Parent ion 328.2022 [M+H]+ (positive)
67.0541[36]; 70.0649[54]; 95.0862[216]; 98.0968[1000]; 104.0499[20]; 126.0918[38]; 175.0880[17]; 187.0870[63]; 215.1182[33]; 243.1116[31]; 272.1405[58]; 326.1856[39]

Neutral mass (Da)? 327.1947. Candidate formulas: C19H25N3O2 (+0.8 ppm), C13H27F2N3O4 (-6.2 ppm), C16H29N3O2S (-9.5 ppm); 27 CHNOPSFCl formulas within 10 ppm. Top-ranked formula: C19H25N3O2. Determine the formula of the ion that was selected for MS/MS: C19H26N3O2+. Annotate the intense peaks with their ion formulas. 272.1405 C15H18N3O2+, 243.1116 C14H15N2O2+, 215.1182 C13H15N2O+, 187.0870 C11H11N2O+, 126.0918 C7H12NO+, 98.0968 C6H12N+, 70.0649 C4H8N+, 67.0541 C5H7+. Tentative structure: CCN(CC(=O)N1CCCCC1c1nc2ccccc2o1)C1CC1. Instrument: Bruker timsTOF Pro 2. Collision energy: 40 eV. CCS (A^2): 181.0.
